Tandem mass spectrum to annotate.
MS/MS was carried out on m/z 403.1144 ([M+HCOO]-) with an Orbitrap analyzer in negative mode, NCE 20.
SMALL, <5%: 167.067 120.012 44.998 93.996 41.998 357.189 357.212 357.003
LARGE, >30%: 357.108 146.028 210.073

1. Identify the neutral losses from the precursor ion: CH2O2 (formic acid from the adduct) to 357.108
2. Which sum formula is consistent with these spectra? C16H20F2N2O3S
3. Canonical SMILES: CC1(c2ccc(F)c(F)c2)CC1C(=O)NC1CC(NS(C)(=O)=O)C1
